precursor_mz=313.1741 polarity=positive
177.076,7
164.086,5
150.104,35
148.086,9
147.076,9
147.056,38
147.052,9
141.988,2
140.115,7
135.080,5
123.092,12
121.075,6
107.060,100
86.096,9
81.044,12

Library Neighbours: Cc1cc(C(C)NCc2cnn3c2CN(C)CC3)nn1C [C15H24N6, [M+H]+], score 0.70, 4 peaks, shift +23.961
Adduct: [M+Na]+
Formula: C14H22N6O
Smiles: c1(CN2CCCC(Cn3nc(C)nc3C)C2)nc(C)no1
Name: 3-[(3,5-dimethyl-1H-1,2,4-triazol-1-yl)methyl]-1-[(3-methyl-1,2,4-oxadiazol-5-yl)methyl]piperidine
Instrument: Bruker timsTOF Pro 2
Collision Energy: 40 eV
Ccs: 179.2
